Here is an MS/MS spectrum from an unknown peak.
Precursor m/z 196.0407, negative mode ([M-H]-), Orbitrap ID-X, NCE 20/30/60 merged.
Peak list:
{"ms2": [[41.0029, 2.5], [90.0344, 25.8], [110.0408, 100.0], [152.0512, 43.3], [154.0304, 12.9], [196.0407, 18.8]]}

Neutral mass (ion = [M-H]-): 196.0407 + 1.0073 = 197.0480 Da.
Candidates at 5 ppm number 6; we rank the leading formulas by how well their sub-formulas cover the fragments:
C9H8FNO3 -4.3 ppm, 100%
C7H10F3NS -3.2 ppm, 54%
C4H9ClFN5O +0.1 ppm, 15%
C12H7NO2 +1.5 ppm, 15%
C5H7N7S -2.0 ppm, 0%
The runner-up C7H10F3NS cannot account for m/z 152.0512, which C9H8FNO3 explains as C8H7FNO-.
C9H8FNO3 was retained as the molecular formula: -4.3 ppm, RDBE 6, best fragment agreement.
Formulas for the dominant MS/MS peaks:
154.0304 C7H5FNO2-, loss of ketene (C2H2O)
152.0512 C8H7FNO-, loss of carbon dioxide (CO2)
110.0408 C6H5FN-, loss of C3H2O3
90.0344 C6H4N-, loss of C3H3FO3
Compound: 2-Acetamido-4-fluorobenzoic acid. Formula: C9H8FNO3. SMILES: c1(F)ccc(C(=O)O)c(NC(C)=O)c1.
